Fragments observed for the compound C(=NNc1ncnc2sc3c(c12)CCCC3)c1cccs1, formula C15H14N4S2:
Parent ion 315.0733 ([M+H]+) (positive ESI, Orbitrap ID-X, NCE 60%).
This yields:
206.075 (27), 205.067 (240), 204.059 (999), 190.043 (356), 187.032 (29), 177.035 (27), 160.021 (65), 45.045 (54)
